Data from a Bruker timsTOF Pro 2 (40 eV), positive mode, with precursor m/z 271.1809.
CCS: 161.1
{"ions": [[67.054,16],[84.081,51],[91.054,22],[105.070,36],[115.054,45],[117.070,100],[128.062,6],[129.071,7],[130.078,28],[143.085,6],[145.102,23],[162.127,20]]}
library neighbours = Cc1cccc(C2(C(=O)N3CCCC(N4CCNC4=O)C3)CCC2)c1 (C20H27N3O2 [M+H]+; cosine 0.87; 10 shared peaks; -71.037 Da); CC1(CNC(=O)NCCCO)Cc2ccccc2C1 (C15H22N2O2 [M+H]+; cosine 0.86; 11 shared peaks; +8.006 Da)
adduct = [M+H-H2O]+
formula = C17H24N2O2
smiles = C1CC(O)(CNC(=O)NCC2(c3ccccc3C)CC2)C1
